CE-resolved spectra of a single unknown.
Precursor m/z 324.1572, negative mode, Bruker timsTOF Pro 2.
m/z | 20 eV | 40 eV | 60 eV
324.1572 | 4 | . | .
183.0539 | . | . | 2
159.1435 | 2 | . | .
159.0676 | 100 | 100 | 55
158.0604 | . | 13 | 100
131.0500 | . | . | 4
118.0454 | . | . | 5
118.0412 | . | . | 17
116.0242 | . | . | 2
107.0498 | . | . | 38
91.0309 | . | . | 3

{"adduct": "[M-H]-", "fragments": "159.0676 C8H7N4-; 118.0412 C6H4N3-", "formula": "C16H19N7O", "smiles": "Cc1c(C(C)NC(=O)Nc2ccc(-n3cccn3)nc2)cnn1C"}
